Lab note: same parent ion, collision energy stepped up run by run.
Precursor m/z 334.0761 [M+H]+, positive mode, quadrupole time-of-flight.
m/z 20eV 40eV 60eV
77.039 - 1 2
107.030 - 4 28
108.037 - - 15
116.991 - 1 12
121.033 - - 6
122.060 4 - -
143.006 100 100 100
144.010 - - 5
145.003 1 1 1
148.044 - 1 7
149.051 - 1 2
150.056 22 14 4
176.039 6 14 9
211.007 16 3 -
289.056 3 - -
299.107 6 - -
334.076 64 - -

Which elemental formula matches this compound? C16H13ClFN3O2. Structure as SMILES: Fc1c(Cl)cccc1Cc1noc(-c2noc3c2CCCC3)n1. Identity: 3-{3-[(3-chloro-2-fluorophenyl)methyl]-1,2,4-oxadiazol-5-yl}-4,5,6,7-tetrahydro-1,2-benzoxazole.
